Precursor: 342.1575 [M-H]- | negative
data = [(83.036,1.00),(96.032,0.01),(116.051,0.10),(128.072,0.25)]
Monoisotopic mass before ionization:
343.1644
Candidate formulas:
C9H23ClFN9O2 (+0.1 ppm), C17H21N5O3 (+1.0 ppm), C10H27ClN7O2P (-1.3 ppm), C13H29NO7S (-4.9 ppm); 42 CHNOPSFCl formulas within 10 ppm
Composition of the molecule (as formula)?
C17H21N5O3
Report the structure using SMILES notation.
Cc1nnnn1C(Cc1ccccc1)C(=O)N1CCCC(C(=O)O)C1
Record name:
1-[2-(5-methyl-1H-1,2,3,4-tetrazol-1-yl)-3-phenylpropanoyl]piperidine-3-carboxylic acid
Instrument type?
Bruker timsTOF Pro 2
Energy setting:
60 eV
Collision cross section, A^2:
179.1
